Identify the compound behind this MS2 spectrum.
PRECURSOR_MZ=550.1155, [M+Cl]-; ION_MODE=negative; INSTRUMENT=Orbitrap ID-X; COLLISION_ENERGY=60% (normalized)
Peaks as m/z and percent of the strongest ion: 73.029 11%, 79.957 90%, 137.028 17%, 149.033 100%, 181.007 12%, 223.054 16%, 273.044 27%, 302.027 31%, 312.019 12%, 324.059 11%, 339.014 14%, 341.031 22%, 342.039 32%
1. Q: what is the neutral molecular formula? C21H24F3N5O5S
2. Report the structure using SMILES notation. Cc1[nH]nc(C(F)(F)F)c1Cc1sc2c(c1C(=O)N1CC(C)(O)CO1)c(=O)n(C)c(=O)n2C(C)C
